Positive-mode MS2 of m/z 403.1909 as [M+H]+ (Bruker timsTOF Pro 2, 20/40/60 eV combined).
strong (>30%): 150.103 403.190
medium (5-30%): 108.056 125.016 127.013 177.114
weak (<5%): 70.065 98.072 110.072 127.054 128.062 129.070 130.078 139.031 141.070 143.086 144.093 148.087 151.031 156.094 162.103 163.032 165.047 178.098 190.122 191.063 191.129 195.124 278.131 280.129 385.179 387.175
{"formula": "C21H27ClN4O2", "smiles": "Cn1ccc(N2CCCC(NCC3(c4ccccc4Cl)CCOCC3)C2=O)n1", "name": "3-({[4-(2-chlorophenyl)oxan-4-yl]methyl}amino)-1-(1-methyl-1H-pyrazol-3-yl)piperidin-2-one"}
